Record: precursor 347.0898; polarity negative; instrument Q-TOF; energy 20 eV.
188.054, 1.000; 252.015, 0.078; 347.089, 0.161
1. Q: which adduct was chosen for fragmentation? [M-H]-
2. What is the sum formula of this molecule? C17H20N2O2S2
3. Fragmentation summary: 252.015 C11H10NO2S2-, 188.054 C11H10NS-
4. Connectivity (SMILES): Cc1nc(-c2ccccc2)sc1CS(=O)(=O)CCC(C)(C)C#N
5. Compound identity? 2,2-dimethyl-4-[(4-methyl-2-phenyl-1,3-thiazol-5-yl)methanesulfonyl]butanenitrile
